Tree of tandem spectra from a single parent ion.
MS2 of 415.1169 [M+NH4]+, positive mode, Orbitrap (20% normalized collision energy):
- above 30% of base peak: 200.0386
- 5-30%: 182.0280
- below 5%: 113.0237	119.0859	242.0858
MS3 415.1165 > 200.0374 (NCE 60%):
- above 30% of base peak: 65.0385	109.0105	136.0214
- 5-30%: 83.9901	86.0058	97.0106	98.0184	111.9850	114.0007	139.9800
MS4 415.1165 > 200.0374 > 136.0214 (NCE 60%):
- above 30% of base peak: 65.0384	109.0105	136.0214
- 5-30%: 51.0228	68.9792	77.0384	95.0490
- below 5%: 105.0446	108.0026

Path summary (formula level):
C17H23N2O8S+ -(C9H13NO5)-> C8H10NO3S+ -(CH4O3)-> C7H6NS+
- What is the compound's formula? C17H19NO8S
- Inferred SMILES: Cc1oc(=O)oc1COC(=O)C1=C(C2CCCO2)SC2C(C(C)O)C(=O)N12
- Best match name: Faropenem daloxate
